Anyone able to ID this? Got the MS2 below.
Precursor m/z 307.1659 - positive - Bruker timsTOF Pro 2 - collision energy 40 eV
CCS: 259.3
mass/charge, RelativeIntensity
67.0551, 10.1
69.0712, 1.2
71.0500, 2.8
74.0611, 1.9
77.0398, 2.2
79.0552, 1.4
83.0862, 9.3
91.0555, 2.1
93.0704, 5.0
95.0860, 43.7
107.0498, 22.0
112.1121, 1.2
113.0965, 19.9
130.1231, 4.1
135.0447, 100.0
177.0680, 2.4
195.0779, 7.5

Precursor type [M+H]+; M(neutral) = 307.1659 - 1.0073 = 306.1586 Da.
Neutral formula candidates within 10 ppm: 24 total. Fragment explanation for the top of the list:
C9H22N8O2S -0.1 ppm, 50%
C16H22N2O4 +2.2 ppm, 91%
C14H24F2N2OS +2.9 ppm, 51%
C10H23N6O3P +5.5 ppm, 49%
C9H19FN8O3 +7.2 ppm, 49%
m/z 135.0447: C8H7O2+ (C16H22N2O4); unassigned (C14H24F2N2OS).
Fragment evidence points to C16H22N2O4; deviation +2.2 ppm, 7 rings plus double bonds.
Proposed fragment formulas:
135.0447 C8H7O2+, loss of C8H16N2O2
113.0965 C7H13O+, loss of C9H10N2O3
107.0498 C7H7O+, loss of C9H16N2O3
95.0860 C7H11+, loss of C9H12N2O4
67.0551 C5H7+, loss of C11H16N2O4
Assigned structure CCC1CC(NC(=O)NCc2ccc(C(=O)O)cc2)CCO1; molecular formula C16H22N2O4.
Positional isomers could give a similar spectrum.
